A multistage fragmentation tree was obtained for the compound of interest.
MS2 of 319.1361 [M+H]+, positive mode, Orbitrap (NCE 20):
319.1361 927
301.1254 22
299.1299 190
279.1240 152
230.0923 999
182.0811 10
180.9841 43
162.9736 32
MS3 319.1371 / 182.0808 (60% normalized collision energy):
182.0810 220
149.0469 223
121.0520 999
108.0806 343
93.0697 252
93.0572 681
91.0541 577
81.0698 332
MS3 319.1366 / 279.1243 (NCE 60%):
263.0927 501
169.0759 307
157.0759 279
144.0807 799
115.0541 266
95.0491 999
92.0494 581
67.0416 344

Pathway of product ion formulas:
C16H17F2N4O+, minus F2H2 gives C16H15N4O+
{"formula": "C16H16F2N4O", "smiles": "FC(F)C1(NC(=O)c2nc(C3CC3)n(-c3ccccc3)n2)CC1"}
